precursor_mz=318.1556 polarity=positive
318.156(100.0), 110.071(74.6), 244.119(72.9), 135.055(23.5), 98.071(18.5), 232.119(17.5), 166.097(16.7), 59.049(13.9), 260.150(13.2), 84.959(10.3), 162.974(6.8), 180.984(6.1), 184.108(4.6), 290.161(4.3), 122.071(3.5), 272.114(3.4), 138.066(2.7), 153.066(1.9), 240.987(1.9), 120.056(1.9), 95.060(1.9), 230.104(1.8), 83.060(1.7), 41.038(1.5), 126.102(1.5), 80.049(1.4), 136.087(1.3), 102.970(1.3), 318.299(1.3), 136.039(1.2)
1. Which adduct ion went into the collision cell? [M+H]+
2. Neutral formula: C15H19N5O3
3. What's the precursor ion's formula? C15H20N5O3+
4. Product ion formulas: 244.119 C12H14N5O+; 232.119 C11H14N5O+; 135.055 C7H7N2O+; 110.071 C5H8N3+; 98.071 C4H8N3+
5. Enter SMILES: CCOCC(=O)Nc1cc(C)nn1-c1nc(=O)c2c([nH]1)CCC2
6. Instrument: Orbitrap ID-X
7. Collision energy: merged NCE 20/30/60
